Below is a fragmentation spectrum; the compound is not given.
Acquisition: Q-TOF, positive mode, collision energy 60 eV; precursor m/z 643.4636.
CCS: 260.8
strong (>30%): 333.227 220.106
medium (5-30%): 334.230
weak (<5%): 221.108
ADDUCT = [2M+Na]+
NEUTRAL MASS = 310.2369
PRECURSOR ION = C32H60N8NaO4+
FRAGMENTS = 333.227 C16H30N4NaO2+, 220.106 C9H15N3NaO2+
FORMULA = C16H30N4O2
GROUPS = amide; tertiary amine; urea; piperidine; piperazine
SMILES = CN1CCN(C(=O)CCNC(=O)N2CCCC(C)(C)C2)CC1
